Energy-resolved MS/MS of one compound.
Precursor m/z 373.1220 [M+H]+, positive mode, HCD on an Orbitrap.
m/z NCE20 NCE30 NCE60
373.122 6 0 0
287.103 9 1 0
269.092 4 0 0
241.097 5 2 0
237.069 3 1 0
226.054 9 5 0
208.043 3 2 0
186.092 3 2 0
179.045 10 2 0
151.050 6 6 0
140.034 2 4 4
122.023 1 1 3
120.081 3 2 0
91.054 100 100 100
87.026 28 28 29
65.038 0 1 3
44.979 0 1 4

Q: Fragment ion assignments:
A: 91.054 C7H7+; 87.026 C4H7S+
Q: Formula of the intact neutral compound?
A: C19H20N2O4S
Q: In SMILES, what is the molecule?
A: O=C(CNC(=O)c1cccnc1OC1CCSC1)OCc1ccccc1
